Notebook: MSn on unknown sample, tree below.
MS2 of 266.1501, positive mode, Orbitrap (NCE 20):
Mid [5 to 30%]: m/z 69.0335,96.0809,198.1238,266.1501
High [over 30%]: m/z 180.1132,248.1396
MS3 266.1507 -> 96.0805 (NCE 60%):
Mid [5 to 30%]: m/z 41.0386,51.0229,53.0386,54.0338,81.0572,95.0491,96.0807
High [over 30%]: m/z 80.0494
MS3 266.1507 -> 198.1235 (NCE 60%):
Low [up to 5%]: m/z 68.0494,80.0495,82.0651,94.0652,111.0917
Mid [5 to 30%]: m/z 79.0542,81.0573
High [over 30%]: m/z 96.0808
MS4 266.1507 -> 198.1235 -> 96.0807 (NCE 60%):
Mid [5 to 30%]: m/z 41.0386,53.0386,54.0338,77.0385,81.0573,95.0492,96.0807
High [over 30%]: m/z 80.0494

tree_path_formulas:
C13H20N3O3+ -(C7H10N2O3)-> C6H10N+
C13H20N3O3+ -(C4H4O)-> C9H16N3O2+ -(C3H6N2O2)-> C6H10N+
1. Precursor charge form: [M+H]+
2. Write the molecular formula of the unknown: C13H19N3O3
3. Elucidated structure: Cc1noc(CC2(O)CCCN(C(=O)C3CC3)C2)n1
